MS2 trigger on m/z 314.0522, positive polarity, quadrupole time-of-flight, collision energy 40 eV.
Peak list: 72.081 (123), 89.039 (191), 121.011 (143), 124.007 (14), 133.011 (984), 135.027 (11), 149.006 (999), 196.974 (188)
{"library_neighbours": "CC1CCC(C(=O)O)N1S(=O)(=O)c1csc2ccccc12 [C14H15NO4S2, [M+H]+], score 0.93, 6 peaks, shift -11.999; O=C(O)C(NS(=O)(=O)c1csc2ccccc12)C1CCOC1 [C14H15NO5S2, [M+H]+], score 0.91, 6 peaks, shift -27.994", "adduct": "[M+H]+", "neutral_mass": "313.0442", "formula": "C13H15NO4S2", "smiles": "CCN(C(C)C(=O)O)S(=O)(=O)c1csc2ccccc12", "name": "2-(N-ethyl-1-benzothiophene-3-sulfonamido)propanoic acid"}
